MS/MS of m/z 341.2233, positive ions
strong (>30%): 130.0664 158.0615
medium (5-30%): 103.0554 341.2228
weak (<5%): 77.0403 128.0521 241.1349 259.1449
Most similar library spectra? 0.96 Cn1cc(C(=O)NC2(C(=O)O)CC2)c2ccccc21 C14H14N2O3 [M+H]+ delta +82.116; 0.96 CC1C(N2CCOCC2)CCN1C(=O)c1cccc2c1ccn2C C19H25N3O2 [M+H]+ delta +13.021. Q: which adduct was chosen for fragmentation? [M+H]+. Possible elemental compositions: C15H34Cl2N4 (-0.1 ppm), C21H28N2O2 (+2.8 ppm), C14H33N2O5P (+9.7 ppm); 30 CHNOPSFCl formulas within 10 ppm. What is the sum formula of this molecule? C21H28N2O2. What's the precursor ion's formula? C21H29N2O2+. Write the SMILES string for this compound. Cn1ccc2c(C(=O)N3CCC(OC4CCCCC4)CC3)cccc21. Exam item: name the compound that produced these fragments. 4-[4-(cyclohexyloxy)piperidine-1-carbonyl]-1-methyl-1H-indole. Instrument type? Bruker timsTOF Pro 2. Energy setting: 20/40/60 eV combined. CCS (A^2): 189.8.
